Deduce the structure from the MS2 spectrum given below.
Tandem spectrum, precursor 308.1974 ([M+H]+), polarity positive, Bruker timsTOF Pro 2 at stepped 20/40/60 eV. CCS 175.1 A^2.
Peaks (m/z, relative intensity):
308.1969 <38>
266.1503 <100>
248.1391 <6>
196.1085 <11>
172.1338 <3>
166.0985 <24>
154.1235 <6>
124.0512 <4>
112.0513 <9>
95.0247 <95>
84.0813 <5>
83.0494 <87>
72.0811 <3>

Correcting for [M+H]+, the parent compound comes out at 308.1974 - 1.0073 = 307.1901 Da.
For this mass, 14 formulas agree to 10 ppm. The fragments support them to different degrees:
C16H25N3O3 +1.7 ppm, 100%
C14H30NO4P -3.7 ppm, 67%
C14H24F3N3O +9.7 ppm, 64%
C16H25N3O3 is favoured by the fragmentation data (+1.7 ppm; RDBE 6).
Interpretation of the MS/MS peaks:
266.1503 C13H20N3O3+, loss of propene (C3H6)
248.1391 C13H18N3O2+, loss of C3H8O
196.1085 C9H14N3O2+, loss of C7H12O
166.0985 C8H12N3O+, loss of C8H14O2
154.1235 C9H16NO+, loss of C7H10N2O2
95.0247 C4H3N2O+, loss of C12H23NO2
83.0494 C5H7O+, loss of C11H19N3O2
Our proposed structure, CCC1CN(C(=O)c2ccnn2C(C)C)CC2(CCOC2)O1, matches the formula C16H25N3O3.
